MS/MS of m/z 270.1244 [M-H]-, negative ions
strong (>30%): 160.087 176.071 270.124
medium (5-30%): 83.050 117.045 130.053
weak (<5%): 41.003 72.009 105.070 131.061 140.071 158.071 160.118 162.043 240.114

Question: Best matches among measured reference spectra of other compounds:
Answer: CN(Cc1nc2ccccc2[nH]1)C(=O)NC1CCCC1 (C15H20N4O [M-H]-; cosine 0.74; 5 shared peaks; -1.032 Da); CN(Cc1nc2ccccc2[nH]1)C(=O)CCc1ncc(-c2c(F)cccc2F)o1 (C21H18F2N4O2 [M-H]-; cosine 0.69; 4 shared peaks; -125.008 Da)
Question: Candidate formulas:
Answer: C12H21ClF3N (+0.8 ppm), C15H17N3O2 (-1.5 ppm), C8H17N9S (-4.0 ppm), C10H20F3N3S (-4.9 ppm); 9 CHNOPSFCl formulas within 5 ppm
Question: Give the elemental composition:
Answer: C15H17N3O2
Question: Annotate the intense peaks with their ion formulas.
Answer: 160.087 C9H10N3-; 130.053 C8H6N2-; 117.045 C7H5N2-; 83.050 C5H7O-
Question: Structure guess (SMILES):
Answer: CC1=C(C(=O)N(C)Cc2nc3ccccc3[nH]2)CCO1
Question: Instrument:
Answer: Orbitrap ID-X
Question: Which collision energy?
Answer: stepped or merged NCE 20/30/60
